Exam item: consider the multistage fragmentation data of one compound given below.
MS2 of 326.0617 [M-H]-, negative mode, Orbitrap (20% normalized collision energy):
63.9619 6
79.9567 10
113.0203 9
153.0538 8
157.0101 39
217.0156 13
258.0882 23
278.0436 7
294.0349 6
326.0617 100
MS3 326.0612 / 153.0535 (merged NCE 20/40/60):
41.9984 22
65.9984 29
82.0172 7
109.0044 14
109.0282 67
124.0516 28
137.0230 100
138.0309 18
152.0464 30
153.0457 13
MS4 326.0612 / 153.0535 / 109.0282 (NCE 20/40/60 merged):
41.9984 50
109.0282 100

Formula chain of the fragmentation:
C13H13FN3O4S-, minus C7H6FO2S gives C6H7N3O2-, minus C2H4O gives C4H3N3O-
Question: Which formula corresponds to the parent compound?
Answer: C13H14FN3O4S
Question: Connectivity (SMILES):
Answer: n1c(OC)ncc(NS(=O)(=O)Cc2ccccc2F)c1OC
